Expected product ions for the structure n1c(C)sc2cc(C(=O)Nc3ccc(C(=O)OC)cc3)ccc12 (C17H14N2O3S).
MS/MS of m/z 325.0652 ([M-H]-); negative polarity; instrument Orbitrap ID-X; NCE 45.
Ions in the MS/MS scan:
strong (>30%): 148.0220 [C8H6NS-]
medium (5-30%): 41.9980 [CNO-] 176.0345 [C9H6NO3-] 266.0512 [C15H10N2OS-] 325.0644 [C17H13N2O3S-]
weak (<5%): 92.0500 [C6H6N-] 122.0242 227.0165
